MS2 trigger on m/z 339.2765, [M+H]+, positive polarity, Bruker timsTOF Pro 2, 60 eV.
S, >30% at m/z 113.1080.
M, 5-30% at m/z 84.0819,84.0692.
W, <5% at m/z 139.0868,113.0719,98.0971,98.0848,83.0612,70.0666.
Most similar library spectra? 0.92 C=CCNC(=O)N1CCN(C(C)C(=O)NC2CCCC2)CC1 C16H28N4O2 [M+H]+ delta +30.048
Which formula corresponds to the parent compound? C18H34N4O2
Composition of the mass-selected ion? C18H35N4O2+
For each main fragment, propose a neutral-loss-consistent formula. 113.1080 C6H13N2+; 84.0819 C5H10N+; 84.0692 C4H8N2+
Unsaturation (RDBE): 4
Which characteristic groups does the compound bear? amide; tertiary amine; urea; piperazine
Annotated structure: CC(C(=O)N1CCCCCC1)N1CCN(C(=O)NC(C)(C)C)CC1
